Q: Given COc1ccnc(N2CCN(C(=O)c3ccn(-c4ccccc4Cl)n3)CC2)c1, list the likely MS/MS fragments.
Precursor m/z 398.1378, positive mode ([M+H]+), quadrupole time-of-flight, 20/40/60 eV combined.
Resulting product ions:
strong (>30%): 205.0171 [C10H6ClN2O+] 398.1390 [C20H21ClN5O2+]
medium (5-30%): 142.0531 [C9H6N2+] 204.0330 [C10H7ClN3+] 248.0594 [C12H11ClN3O+] 151.0872 [C8H11N2O+]
weak (<5%): 141.0454 [C9H5N2+] 355.0968 [C18H16ClN4O2+]
Ion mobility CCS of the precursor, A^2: 187.6
